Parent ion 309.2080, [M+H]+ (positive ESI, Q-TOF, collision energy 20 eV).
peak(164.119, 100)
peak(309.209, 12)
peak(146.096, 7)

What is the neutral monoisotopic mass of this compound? 308.2001. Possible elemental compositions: C16H25FN4O (-1.7 ppm), C19H24N4 (+2.0 ppm), C12H29N4O3P (+9.7 ppm); 17 CHNOPSFCl formulas within 10 ppm. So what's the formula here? C19H24N4. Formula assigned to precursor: C19H25N4+. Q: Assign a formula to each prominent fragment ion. 164.119 C9H14N3+; 146.096 C10H12N+. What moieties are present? secondary amine; benzene ring; pyrrolidine; pyrimidine. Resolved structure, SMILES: c1ccc2c(c1)CCCC2NCc1cnc(N2CCCC2)nc1.
